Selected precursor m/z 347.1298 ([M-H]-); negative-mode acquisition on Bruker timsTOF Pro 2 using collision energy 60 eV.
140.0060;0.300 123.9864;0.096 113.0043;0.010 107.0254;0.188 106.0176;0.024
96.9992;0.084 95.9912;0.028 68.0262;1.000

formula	C15H20N6O2S
fragments	123.9864 C5H2NOS-; 96.9992 C4H3NS-; 68.0262 C2H2N3-
smiles	CC(C(=O)Nc1sccc1C(N)=O)N1CCCC1Cn1cncn1
